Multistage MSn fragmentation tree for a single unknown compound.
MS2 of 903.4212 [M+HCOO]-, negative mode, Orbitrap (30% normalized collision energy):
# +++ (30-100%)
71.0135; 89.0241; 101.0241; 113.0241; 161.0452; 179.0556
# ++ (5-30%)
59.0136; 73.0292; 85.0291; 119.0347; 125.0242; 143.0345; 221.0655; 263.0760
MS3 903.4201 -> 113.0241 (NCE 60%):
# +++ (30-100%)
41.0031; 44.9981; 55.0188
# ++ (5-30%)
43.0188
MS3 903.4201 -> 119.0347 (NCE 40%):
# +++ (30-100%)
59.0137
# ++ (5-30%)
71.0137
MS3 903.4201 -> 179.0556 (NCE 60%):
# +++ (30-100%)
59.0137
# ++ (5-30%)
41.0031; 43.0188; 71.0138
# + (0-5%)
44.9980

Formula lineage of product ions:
C43H67O20- -(C38H62O17)-> C5H5O3-
C43H67O20- -(C39H60O16)-> C4H7O4-
C43H67O20- -(C37H56O14)-> C6H11O6-
1. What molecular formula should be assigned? C42H66O18
2. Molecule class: Steroids and steroid derivatives / Steroid lactones
3. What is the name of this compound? Thevetin B
4. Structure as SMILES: C12(O)CCC(C3=CC(=O)OC3)C1(C)CCC1C2CCC2CC(OC3OC(C)C(OC4OC(COC5OC(CO)C(O)C(O)C5O)C(O)C(O)C4O)C(OC)C3O)CCC21C
5. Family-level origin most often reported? Apocynaceae
